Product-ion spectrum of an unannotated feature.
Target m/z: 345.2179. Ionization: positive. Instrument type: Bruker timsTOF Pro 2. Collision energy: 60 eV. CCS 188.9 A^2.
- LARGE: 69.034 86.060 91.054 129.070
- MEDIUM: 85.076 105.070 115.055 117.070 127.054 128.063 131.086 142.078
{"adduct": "[M+H]+", "precursor_ion": "C20H29N2O3+", "formula": "C20H28N2O3", "groups": "amide; benzene ring", "smiles": "O=C(CCCNC(=O)C1CC1)NCC1(c2ccccc2)CCOCC1"}
